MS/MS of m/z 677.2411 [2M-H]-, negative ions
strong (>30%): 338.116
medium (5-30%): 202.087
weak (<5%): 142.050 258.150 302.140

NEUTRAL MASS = 339.1237
FORMULA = C17H22ClNO4
FRAGMENTS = 338.116 C17H21ClNO4-; 202.087 C12H12NO2-
SMILES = CCCC(NC(=O)C1(c2ccccc2Cl)CCOCC1)C(=O)O
INSTRUMENT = Bruker timsTOF Pro 2
COLLISION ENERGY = stepped 20/40/60 eV
CCS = 245.7
